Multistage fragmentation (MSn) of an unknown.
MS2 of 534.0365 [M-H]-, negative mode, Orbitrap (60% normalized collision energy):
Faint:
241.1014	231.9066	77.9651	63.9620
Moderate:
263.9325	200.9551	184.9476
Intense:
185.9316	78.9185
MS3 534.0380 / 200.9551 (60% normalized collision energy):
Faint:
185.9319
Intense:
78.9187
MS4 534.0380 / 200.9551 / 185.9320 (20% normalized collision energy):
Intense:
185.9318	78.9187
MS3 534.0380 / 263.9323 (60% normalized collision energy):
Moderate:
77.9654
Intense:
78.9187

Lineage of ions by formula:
C27H21BrNO4S-, minus C20H14O gives C7H7BrNO3S-
{"formula": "C27H22BrNO4S", "class": "Cinnamic acids and derivatives", "smiles": "COc1ccc(Br)cc1S(=O)(=O)NC(=O)C=Cc1ccccc1Cc1ccc2ccccc2c1"}
